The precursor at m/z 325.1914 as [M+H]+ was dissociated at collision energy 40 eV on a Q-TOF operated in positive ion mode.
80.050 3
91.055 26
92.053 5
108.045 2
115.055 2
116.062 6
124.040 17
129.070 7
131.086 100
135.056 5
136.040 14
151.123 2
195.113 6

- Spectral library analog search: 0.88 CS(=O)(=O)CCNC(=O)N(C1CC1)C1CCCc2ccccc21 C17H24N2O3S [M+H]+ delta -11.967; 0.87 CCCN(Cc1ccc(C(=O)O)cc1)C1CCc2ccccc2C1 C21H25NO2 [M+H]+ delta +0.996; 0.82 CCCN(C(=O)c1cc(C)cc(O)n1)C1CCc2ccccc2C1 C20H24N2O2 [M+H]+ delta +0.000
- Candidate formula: C20H24N2O2
- Structure, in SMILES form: CCCN(Cc1ncccc1C(=O)O)C1CCc2ccccc2C1
